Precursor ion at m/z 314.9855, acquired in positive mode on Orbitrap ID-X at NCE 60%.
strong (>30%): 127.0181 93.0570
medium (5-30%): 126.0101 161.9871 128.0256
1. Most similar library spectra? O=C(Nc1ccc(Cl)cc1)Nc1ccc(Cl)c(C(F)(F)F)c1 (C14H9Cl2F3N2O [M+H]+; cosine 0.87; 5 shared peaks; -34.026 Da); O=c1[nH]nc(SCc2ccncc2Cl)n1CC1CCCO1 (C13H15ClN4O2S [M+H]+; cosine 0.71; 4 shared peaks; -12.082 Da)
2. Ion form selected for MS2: [M+H]+
3. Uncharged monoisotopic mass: 313.9780
4. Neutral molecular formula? C13H9Cl3N2O
5. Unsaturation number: 9
6. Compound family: Halobenzenes
7. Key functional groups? urea, benzene ring, aryl chloride
8. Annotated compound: Triclocarban
9. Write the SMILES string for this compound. c1cc(Cl)ccc1NC(=O)Nc1ccc(Cl)c(Cl)c1
